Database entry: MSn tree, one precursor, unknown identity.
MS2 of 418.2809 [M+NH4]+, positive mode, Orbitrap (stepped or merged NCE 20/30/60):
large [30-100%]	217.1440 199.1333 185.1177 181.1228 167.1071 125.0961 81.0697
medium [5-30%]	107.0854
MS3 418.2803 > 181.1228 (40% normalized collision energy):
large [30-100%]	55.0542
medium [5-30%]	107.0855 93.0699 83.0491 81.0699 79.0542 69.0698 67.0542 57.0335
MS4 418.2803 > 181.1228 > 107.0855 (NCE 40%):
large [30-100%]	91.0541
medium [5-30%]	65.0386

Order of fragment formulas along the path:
C21H40NO7+ -(C10H23NO5)-> C11H17O2+ -(C3H6O2)-> C8H11+
Question: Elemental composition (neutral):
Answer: C21H36O7
Question: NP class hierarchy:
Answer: Polyketides > Polyethers > Macrotetrolides
Question: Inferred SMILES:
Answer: CC(C(=O)O)C1CCC(CC(C)OC(=O)C(C)C2CCC(CC(O)CC)O2)O1
Question: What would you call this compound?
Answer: Bonactin
Question: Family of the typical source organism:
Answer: Streptomycetaceae
